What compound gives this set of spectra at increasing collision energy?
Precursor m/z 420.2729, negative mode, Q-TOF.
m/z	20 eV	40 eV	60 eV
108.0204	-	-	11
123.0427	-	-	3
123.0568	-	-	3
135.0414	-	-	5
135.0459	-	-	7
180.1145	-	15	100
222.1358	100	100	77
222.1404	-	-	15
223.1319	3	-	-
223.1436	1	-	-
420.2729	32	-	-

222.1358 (C10H16N5O-) is most intense at low collision energy but is overtaken by 180.1145 (C9H14N3O-) at high collision energy.
{"adduct": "[M-H]-", "fragments": "222.1358 C10H16N5O-, 180.1145 C9H14N3O-, 108.0204 C4H2N3O-", "formula": "C20H35N7O3", "smiles": "CC1CN(CCCNC(=O)N2CCC(N(C)Cc3cc(=O)[nH]c(N)n3)C2)CC(C)O1"}
